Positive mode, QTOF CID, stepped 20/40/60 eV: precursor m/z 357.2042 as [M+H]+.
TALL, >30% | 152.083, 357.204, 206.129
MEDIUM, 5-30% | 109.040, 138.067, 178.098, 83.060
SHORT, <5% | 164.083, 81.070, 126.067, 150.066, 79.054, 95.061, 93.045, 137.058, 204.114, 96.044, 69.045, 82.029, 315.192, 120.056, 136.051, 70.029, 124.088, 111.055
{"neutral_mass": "356.1961", "candidate_formulas": "C18H24N6O2 (+2.4 ppm), C22H28O4 (-5.2 ppm), C13H22F2N10 (-7.8 ppm), C16H34Cl2N2O2 (-7.9 ppm); 48 CHNOPSFCl formulas within 10 ppm", "formula": "C18H24N6O2", "precursor_ion": "C18H25N6O2+", "fragments": "206.129 C11H16N3O+, 152.083 C7H10N3O+, 109.040 C5H5N2O+", "groups": "amide, methoxy, pyrimidine", "smiles": "COc1ccnc(N2CCCC(N(Cc3cncnc3)C(C)=O)CC2)n1"}
